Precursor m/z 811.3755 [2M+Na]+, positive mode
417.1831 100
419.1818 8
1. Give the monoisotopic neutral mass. 394.1926
2. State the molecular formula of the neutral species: C20H30N2O4S
3. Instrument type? Bruker timsTOF Pro 2
4. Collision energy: 40 eV
5. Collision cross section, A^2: 285.0
